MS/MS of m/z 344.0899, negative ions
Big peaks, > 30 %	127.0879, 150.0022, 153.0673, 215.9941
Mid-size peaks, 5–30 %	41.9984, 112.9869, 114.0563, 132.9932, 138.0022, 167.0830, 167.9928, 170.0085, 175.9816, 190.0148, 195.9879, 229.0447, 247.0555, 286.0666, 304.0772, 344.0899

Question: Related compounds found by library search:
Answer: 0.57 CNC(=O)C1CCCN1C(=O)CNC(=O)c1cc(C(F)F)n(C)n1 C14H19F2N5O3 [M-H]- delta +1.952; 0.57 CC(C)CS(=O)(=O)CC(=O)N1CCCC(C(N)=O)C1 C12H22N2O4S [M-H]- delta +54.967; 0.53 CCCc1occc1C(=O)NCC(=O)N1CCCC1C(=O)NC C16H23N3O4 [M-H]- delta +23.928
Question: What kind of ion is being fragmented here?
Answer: [M-H]-
Question: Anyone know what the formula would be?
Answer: C14H17F2N3O3S
Question: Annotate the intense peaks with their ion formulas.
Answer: 304.0772 C14H14N3O3S-; 215.9941 C8H4F2NO2S-; 153.0673 C7H9N2O2-; 150.0022 C7H4NOS-; 127.0879 C6H11N2O-
Question: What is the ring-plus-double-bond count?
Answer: 7
Question: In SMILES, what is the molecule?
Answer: CNC(=O)C1CCCN1C(=O)CNC(=O)c1ccsc1C(F)F
Question: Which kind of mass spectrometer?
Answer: Orbitrap ID-X
Question: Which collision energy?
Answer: 30% (normalized)
